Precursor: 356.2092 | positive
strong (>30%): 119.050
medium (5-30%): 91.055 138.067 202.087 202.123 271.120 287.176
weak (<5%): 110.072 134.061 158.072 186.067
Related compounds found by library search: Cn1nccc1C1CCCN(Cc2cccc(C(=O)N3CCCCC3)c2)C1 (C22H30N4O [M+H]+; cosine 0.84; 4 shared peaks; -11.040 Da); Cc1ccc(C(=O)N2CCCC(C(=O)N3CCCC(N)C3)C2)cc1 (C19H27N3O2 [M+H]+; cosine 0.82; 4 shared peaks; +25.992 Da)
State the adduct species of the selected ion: [M+H]+
Give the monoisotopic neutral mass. 355.2008
MolecularFormula: C19H25N5O2
Elemental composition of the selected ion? C19H26N5O2+
Peak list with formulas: 287.176 C17H23N2O2+, 271.120 C14H15N4O2+, 202.123 C13H16NO+, 202.087 C12H12NO2+, 138.067 C6H8N3O+, 119.050 C8H7O+, 91.055 C7H7+
Is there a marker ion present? 91.055 = benzyl/tropylium
Structure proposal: O=C(CCCn1cncn1)NCc1cccc(C(=O)N2CCCCC2)c1
Instrument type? Bruker timsTOF Pro 2
Energy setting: 40 eV
Collision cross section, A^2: 181.9
